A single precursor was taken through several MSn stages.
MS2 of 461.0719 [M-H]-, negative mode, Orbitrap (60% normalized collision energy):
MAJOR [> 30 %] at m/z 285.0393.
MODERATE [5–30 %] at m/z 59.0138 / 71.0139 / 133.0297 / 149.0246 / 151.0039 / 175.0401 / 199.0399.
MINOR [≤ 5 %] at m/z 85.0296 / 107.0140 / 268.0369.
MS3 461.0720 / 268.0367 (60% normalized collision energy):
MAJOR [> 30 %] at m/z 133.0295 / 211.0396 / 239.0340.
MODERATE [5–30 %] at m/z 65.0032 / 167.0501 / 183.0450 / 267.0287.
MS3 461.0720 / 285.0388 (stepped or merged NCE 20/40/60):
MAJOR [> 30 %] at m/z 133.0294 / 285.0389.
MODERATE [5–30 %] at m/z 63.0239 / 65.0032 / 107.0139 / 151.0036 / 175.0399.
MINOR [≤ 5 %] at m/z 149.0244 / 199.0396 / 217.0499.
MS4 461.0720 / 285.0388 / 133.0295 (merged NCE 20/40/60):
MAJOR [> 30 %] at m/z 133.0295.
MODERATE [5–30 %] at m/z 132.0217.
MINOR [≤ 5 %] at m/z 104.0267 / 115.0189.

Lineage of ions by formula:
C21H17O12-, minus C6H9O7 gives C15H8O5-
C21H17O12-, minus C6H8O6 gives C15H9O6-, minus C7H4O4 gives C8H5O2-
Formula: C21H18O12
Class: Flavonoid glycosides
Np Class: Shikimates and Phenylpropanoids / Flavonoids / Flavones
Name: Luteolin-7-glucuronide
Smiles: O=C(O)C1OC(Oc2cc(O)c3c(=O)cc(-c4ccc(O)c(O)c4)oc3c2)C(O)C(O)C1O
Reported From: Cynara cardunculus, Sonchus arvensis, Tanacetum parthenium, Origanum vulgare, among others
